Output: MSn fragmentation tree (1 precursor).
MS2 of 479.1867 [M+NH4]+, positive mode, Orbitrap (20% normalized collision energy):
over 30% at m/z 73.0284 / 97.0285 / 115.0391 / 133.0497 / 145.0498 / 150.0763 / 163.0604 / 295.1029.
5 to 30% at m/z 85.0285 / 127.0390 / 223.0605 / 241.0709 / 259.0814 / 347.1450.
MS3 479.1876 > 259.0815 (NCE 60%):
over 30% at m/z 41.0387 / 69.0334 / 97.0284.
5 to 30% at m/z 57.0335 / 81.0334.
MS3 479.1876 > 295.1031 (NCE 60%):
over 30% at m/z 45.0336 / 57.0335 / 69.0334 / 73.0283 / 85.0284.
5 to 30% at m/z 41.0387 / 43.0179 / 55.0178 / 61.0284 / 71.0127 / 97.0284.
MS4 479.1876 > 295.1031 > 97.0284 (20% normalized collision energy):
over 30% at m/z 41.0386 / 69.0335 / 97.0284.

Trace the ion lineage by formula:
C19H31N2O12+ -(C8H16N2O5)-> C11H15O7+
C19H31N2O12+ -(C8H12N2O3)-> C11H19O9+ -(C6H14O7)-> C5H5O2+
Question: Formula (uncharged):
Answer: C19H27NO12
Question: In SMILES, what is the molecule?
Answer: O=[N+]([O-])CCc1ccc(OC2OC(COC3OCC(O)C(O)C3O)C(O)C(O)C2O)cc1
Question: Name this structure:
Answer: Thalictricoside
